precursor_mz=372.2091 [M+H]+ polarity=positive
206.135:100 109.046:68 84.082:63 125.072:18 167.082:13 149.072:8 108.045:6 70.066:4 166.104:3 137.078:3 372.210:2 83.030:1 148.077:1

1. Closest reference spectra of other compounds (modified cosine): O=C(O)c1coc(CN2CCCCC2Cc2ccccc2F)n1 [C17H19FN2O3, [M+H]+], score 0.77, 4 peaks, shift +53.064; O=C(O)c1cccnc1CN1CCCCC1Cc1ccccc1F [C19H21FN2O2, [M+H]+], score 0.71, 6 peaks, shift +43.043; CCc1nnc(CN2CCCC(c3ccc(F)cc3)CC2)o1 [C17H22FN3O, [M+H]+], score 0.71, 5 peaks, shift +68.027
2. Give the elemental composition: C21H26FN3O2
3. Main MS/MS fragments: 206.135 C13H17FN+; 167.082 C8H11N2O2+; 166.104 C10H13FN+; 109.046 C7H6F+; 84.082 C5H10N+; 70.066 C4H8N+
4. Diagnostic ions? 109.046 = fluorobenzyl, 70.066 = pyrrolinium (proline/pyrrolidine immonium)
5. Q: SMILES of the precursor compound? CC(=O)NCc1cc(OC2CCN(CCCc3cccc(F)c3)C2)ccn1
6. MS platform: Bruker timsTOF Pro 2
7. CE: 40 eV
8. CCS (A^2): 183.6
